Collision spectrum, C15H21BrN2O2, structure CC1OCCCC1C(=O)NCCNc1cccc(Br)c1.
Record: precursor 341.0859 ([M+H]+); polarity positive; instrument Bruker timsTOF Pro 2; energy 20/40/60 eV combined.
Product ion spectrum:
big peaks [> 30 %]	170.1181
mid-size peaks [5–30 %]	98.0608	99.0812	126.0921	341.0868
small peaks [≤ 5 %]	118.0661	124.0765	197.9918
